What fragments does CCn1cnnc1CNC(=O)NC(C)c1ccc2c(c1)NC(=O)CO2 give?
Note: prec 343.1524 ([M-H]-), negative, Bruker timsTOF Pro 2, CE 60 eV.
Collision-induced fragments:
MZ=146.0614; relInt=100.0 / MZ=144.0452; relInt=53.0
MZ=119.0502; relInt=20.7 / MZ=97.0518; relInt=14.0
MZ=163.0874; relInt=13.5 / MZ=174.0553; relInt=7.3
CCS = 177.1
